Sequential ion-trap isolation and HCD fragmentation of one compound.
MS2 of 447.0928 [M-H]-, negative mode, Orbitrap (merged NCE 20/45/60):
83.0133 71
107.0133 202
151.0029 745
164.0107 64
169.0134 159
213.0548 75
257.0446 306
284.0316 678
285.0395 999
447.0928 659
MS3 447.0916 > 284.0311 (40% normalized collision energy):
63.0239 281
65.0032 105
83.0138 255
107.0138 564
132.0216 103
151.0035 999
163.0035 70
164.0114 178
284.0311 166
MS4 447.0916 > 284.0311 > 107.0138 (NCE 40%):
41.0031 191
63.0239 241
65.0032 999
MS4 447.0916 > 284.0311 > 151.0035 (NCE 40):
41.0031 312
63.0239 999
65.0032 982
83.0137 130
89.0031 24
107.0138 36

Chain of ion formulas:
C21H19O11- -(C6H11O5)-> C15H8O6- -(C9H5O4)-> C6H3O2-
{"formula": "C21H20O11", "np_class": "Shikimates and Phenylpropanoids / Flavonoids / Flavonols", "smiles": "O=c1c(O)c(-c2ccc(O)cc2)oc2cc(OC3OC(CO)C(O)C(O)C3O)cc(O)c12", "reported_from": "Sedum sarmentosum, Maclura pomifera and 30 more"}
